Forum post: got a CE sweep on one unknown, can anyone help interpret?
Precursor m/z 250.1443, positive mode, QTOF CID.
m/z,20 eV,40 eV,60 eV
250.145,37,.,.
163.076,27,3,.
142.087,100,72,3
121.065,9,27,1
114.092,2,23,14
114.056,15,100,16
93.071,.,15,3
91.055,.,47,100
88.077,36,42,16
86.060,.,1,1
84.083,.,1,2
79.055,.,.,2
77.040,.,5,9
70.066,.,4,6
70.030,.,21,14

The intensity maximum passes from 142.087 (C7H12NO2+) at low energy to 91.055 (C7H7+) at high energy.
adduct	[M+H]+
formula	C14H19NO3
smiles	c1(C)ccc(OCCC(=O)N2CCOCC2)cc1
